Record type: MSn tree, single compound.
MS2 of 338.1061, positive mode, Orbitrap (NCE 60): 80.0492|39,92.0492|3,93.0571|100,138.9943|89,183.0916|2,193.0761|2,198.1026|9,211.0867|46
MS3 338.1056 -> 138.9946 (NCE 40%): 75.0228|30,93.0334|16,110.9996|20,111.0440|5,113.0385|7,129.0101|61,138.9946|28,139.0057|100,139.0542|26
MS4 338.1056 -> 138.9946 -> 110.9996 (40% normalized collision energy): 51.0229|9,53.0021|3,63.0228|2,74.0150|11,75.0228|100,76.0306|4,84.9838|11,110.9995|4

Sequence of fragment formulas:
C19H17ClN3O+ -(C12H13N3)-> C7H4ClO+ -(CO)-> C6H4Cl+
1. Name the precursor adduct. [M+H]+
2. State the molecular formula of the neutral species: C19H16ClN3O
3. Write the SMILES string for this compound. O=C(Nc1cccc(NCc2ccncc2)c1)c1ccccc1Cl
